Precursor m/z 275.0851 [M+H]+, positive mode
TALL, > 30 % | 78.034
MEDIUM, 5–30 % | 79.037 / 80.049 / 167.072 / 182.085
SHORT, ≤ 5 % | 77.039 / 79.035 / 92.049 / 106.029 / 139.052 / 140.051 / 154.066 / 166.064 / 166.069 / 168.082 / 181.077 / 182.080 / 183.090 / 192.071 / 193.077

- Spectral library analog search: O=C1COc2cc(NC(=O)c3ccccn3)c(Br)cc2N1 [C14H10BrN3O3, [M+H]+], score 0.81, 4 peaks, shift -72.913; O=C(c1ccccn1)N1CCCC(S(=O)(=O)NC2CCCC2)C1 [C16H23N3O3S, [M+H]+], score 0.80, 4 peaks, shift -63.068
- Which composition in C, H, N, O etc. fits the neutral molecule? C14H14N2O2S
- Assigned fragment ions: 182.085 C12H10N2+; 181.077 C12H9N2+; 92.049 C6H6N+; 80.049 C5H6N+; 78.034 C5H4N+
- Give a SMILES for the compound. CS(=O)Cc1ccccc1NC(=O)c1ccccn1
- Instrument: Bruker timsTOF Pro 2
- Collision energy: 60 eV
- Collision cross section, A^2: 157.6
